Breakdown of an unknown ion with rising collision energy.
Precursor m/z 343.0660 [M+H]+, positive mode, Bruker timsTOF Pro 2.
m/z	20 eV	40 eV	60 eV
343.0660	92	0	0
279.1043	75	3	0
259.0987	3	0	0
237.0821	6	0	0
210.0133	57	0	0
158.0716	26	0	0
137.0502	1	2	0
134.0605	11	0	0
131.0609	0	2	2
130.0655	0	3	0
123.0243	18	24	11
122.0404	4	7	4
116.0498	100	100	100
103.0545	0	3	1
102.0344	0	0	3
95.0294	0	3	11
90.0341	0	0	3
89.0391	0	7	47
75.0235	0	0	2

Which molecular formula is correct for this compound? C16H11FN4O2S
Canonical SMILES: N#Cc1ccccc1CS(=O)(=O)c1nnc(-c2ccccc2F)[nH]1
